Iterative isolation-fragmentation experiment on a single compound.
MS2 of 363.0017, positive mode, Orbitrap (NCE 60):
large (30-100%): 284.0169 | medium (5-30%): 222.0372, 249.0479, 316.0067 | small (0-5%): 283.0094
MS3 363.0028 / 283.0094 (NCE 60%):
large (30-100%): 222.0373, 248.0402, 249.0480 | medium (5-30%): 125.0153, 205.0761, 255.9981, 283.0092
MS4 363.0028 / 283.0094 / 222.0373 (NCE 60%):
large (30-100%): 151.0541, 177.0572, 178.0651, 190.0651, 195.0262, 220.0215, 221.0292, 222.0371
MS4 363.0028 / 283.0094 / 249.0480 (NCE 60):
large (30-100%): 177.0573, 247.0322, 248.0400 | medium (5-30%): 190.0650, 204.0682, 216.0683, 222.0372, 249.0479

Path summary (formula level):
C16H12ClN2O2S2+, minus CH4O2S gives C15H8ClN2S+, minus CClN gives C14H8NS+
1. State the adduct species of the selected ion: [M+H]+
2. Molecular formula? C16H11ClN2O2S2
3. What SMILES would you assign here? CS(=O)(=O)c1ccc2c(c1)sc1nc(-c3ccc(Cl)cc3)cn12
